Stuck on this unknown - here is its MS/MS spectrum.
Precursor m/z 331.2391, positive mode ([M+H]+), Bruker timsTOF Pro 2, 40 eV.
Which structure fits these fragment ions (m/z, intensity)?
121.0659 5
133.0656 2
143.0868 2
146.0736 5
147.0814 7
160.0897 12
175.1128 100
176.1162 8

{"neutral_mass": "330.2307", "precursor_ion": "C20H31N2O2+", "fragments": "175.1128 C12H15O+; 160.0897 C11H12O+; 147.0814 C10H11O+; 146.0736 C10H10O+; 121.0659 C8H9O+", "formula": "C20H30N2O2", "rdbe": "7", "groups": "amide; methoxy; secondary amine; benzene ring", "smiles": "c1cc2c(cc1OC)CCCC2CNC1CCC(NC(C)=O)CC1"}
